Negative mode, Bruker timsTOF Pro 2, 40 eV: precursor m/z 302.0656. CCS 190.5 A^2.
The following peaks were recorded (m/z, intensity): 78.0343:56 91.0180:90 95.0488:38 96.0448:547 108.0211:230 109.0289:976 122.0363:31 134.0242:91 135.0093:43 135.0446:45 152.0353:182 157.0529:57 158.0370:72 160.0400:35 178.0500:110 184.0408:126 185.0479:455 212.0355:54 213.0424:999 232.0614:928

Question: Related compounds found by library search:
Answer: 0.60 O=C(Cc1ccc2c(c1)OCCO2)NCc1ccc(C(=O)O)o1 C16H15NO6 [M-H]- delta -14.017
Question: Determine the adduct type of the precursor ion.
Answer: [M-H]-
Question: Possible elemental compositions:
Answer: C9H14N5O5P (-1.2 ppm), C15H13NO6 (-4.7 ppm), C8H19ClFN5S2 (-8.5 ppm), C8H10F5N5O2 (-8.5 ppm); 48 CHNOPSFCl formulas within 10 ppm
Question: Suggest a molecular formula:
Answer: C15H13NO6
Question: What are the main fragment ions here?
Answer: 232.0614 C12H10NO4-; 184.0408 C11H6NO2-; 178.0500 C9H8NO3-; 152.0353 C7H6NO3-; 134.0242 C7H4NO2-; 109.0289 C6H5O2-; 108.0211 C6H4O2-; 96.0448 C5H6NO-
Question: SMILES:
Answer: O=C(O)c1ccc(CNC(=O)c2cccc3c2OCCO3)o1
